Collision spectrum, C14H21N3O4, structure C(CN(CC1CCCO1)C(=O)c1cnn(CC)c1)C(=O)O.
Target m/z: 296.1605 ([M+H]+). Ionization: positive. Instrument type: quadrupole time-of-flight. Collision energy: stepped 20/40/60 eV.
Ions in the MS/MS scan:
123.056 100
95.024 75
296.161 28
114.092 17
156.103 3
70.065 2
CCS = 168.0
